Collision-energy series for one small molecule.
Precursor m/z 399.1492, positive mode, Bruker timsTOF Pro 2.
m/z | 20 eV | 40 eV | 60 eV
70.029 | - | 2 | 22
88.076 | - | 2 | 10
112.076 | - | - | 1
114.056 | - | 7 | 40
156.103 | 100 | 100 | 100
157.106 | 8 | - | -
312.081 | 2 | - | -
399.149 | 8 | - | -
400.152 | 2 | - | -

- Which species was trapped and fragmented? [M+H]+
- Major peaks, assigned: 156.103 C8H14NO2+; 114.056 C5H8NO2+; 88.076 C4H10NO+; 70.029 C3H4NO+
- Elemental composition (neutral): C20H22N4O3S
- 2D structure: O=C(CCCSc1nnc(-c2ccco2)n1-c1ccccc1)N1CCOCC1
